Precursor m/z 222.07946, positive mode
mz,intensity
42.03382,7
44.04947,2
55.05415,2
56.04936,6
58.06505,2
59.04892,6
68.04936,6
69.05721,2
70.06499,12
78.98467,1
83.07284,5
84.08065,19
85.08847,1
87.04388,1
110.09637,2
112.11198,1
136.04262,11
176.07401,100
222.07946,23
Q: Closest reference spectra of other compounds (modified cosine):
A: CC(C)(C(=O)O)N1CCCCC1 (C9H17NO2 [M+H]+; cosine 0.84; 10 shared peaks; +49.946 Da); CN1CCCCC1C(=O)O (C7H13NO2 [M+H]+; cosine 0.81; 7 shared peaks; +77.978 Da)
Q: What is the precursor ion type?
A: [M+H]+
Q: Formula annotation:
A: C8H15NO4S
Q: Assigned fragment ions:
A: 176.07401 C7H14NO2S+; 136.04262 C4H10NO2S+; 84.08065 C5H10N+; 70.06499 C4H8N+; 42.03382 C2H4N+
Q: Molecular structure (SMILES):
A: CC(C)(C(=O)O)N1CCS(=O)(=O)CC1
Q: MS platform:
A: Orbitrap ID-X, MSn scans merged into one pseudo-MS2
Q: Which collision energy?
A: merged NCE 20/30/40/60
